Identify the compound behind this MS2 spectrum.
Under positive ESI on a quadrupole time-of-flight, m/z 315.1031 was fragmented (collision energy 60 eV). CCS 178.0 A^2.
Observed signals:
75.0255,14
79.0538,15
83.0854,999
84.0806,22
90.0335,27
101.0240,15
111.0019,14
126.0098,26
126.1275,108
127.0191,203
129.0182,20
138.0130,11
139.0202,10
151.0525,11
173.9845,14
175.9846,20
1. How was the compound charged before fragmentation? [M+H]+
2. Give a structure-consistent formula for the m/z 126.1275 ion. C8H16N+
3. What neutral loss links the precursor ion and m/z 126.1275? C7H5Cl2NO
4. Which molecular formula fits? C15H20Cl2N2O
5. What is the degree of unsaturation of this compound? 6
6. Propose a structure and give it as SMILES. CN(CC(=O)Nc1cc(Cl)ccc1Cl)C1CCCCC1
